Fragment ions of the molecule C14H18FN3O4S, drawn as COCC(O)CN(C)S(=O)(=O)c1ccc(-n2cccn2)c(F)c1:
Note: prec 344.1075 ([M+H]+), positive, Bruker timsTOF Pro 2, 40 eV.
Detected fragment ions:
Large: 161.051 [C9H6FN2+], 177.046. Medium: 134.040, 225.013 [C9H6FN2O2S+]. Small: 135.038, 141.045 [C9H5N2+], 149.051, 163.064.
